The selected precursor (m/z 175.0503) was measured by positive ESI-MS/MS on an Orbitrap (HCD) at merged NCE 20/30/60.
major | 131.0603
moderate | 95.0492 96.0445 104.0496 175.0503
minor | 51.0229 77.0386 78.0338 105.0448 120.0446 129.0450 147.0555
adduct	[M+H]+
formula	C9H6N2O2
smiles	O=C(O)c1ccc2ccncc2n1
name	1,7-NAPHTHYRIDINE-2-CARBOXYLIC ACID
